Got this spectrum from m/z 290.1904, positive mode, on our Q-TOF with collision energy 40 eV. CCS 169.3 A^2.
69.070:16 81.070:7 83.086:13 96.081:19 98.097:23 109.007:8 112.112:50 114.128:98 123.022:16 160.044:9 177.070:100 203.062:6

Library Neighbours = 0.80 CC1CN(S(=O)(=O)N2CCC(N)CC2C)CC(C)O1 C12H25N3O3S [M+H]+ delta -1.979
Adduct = [M+H]+
Formula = C13H27N3O2S
Fragments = 177.070 C6H13N2O2S+; 114.128 C7H16N+; 112.112 C7H14N+; 98.097 C6H12N+; 96.081 C6H10N+
Groups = primary amine; sulfonamide; piperidine
Smiles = C1(N)CCN(S(=O)(=O)N2CC(C)CC(C)C2)C(C)C1
